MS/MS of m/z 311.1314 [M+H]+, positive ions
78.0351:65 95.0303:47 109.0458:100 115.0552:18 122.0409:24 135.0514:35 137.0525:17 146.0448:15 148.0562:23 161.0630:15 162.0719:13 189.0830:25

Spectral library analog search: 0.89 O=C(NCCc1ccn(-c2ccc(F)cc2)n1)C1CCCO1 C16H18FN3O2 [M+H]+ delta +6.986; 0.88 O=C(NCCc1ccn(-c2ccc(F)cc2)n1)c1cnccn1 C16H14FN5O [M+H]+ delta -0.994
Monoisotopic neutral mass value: 310.1230
What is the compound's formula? C17H15FN4O
Any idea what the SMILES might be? O=C(NCCc1ccn(-c2ccc(F)cc2)n1)c1ccccn1
MS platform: Bruker timsTOF Pro 2
Energy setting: 60 eV
